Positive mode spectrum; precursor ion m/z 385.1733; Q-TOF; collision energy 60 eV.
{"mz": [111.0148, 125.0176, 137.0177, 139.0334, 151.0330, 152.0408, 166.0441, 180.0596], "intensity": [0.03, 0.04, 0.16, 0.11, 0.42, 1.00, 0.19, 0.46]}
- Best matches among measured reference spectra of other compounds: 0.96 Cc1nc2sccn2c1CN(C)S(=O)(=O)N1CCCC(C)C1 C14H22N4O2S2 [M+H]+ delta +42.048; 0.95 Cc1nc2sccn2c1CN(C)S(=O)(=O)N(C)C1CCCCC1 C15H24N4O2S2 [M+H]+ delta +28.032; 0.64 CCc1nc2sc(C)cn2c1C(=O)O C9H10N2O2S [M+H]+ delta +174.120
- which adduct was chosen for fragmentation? [M+H]+
- Which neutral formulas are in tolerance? C17H28N4O2S2 (+1.7 ppm), C16H24F4N2O4 (-3.1 ppm), C19H26F2N2O2S (-5.9 ppm); 93 CHNOPSFCl formulas within 10 ppm
- State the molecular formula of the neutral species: C17H28N4O2S2
- State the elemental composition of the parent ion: C17H29N4O2S2+
- Key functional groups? sulfonamide; piperidine; imidazole; thiazole
- Structure, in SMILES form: Cc1nc2sccn2c1CN(C)S(=O)(=O)N1CCC(C(C)(C)C)CC1
